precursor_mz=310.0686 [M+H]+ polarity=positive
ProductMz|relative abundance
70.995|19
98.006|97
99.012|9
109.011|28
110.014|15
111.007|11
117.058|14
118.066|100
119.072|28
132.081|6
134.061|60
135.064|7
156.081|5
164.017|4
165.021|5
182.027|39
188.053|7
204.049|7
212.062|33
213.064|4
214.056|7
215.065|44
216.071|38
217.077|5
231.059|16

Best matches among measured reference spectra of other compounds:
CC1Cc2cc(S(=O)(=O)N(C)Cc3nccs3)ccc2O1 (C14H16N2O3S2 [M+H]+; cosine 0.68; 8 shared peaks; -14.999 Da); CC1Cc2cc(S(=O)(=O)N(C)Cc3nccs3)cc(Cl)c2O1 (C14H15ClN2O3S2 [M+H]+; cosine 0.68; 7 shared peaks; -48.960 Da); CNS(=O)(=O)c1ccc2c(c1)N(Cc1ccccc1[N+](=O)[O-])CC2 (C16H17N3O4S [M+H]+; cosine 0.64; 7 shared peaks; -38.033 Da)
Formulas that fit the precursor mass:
C8H10F3N7OS (-2.1 ppm), C13H15N3O2S2 (+2.4 ppm), C8H7F4N7O2 (+5.1 ppm), C7H11F4N3O6 (+9.5 ppm); 65 CHNOPSFCl formulas within 10 ppm
What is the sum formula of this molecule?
C13H15N3O2S2
Label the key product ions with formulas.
215.065 C12H11N2S+; 118.066 C8H8N+; 98.006 C4H4NS+
Candidate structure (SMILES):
c1c(S(=O)(=O)NC)ccc2c1CCN2Cc1cscn1
Identify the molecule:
N-methyl-1-[(1,3-thiazol-4-yl)methyl]-2,3-dihydro-1H-indole-5-sulfonamide
Which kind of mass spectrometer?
Bruker timsTOF Pro 2
CE:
40 eV
CCS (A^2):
172.6
